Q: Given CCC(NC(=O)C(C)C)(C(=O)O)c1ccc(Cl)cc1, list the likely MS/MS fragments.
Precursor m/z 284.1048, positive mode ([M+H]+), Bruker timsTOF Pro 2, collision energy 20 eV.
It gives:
88.076; 20 = C4H10NO+
125.016; 9 = C7H6Cl+
141.010; 66 = C7H6ClO+
151.031; 4 = C9H8Cl+
153.047; 3 = C9H10Cl+
168.058; 100 = C9H11ClN+
169.045; 39
197.037; 51 = C10H10ClO2+
214.063; 7 = C10H13ClNO2+
238.100; 3 = C13H17ClNO+
